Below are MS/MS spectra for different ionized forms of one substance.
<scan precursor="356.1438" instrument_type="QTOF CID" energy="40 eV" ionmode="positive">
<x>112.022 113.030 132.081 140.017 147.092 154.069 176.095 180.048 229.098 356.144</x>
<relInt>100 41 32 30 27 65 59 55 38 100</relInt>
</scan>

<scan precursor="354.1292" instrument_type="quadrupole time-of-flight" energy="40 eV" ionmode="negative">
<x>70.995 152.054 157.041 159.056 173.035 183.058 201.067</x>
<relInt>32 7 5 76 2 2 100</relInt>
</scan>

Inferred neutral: 355.1365 from 356.1438 as [M+H]+; 355.1365 from 354.1292 as [M-H]-
{"formula": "C19H21N3O2S", "fragments": "from the [M-H]- precursor, 201.067 C11H9N2O2-; 159.056 C9H7N2O-; 157.041 C9H5N2O-; 152.054 C8H10NS-", "smiles": "Cc1nc(CC2CC2)sc1C(=O)Nc1ccc2c(c1)CCCC(=O)N2"}
